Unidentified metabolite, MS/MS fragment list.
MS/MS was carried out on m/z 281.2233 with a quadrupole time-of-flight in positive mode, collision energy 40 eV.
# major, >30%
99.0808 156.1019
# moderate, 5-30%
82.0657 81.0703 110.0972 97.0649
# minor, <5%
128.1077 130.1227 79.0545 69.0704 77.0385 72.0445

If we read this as [M+H]+, the neutral should be 281.2233 - 1.0073 = 280.2160 Da.
Mass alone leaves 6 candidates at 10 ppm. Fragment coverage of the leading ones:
C9H28N8S +0.9 ppm, 69%
C16H28N2O2 +3.4 ppm, 100%
C9H25FN8O +8.9 ppm, 69%
Most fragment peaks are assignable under C16H28N2O2, so it is kept (+3.4 ppm, RDBE 4).
The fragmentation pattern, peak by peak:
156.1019 C8H14NO2+, loss of C8H15N
110.0972 C7H12N+, loss of C9H17NO2
99.0808 C6H11O+, loss of C10H18N2O
82.0657 C5H8N+, loss of C11H21NO2
81.0703 C6H9+, loss of C10H20N2O2
Observed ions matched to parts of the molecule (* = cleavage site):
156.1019 *C(=O)N(C)CC1CCOCC1
99.0808 *CC1CCOCC1
The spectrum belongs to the C16H28N2O2 compound CN(CC1CCOCC1)C(=O)NCC(C1CC1)C1CC1.
